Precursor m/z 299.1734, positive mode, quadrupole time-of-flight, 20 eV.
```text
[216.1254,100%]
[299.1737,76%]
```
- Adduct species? [M+H]+
- Formula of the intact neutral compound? C14H18N8
- Index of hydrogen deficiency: 10
- Propose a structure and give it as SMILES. Cc1nc(N2CCCC2c2nncn2C)c2cnn(C)c2n1
- What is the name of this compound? 3-(1-{1,6-dimethyl-1H-pyrazolo[3,4-d]pyrimidin-4-yl}pyrrolidin-2-yl)-4-methyl-4H-1,2,4-triazole
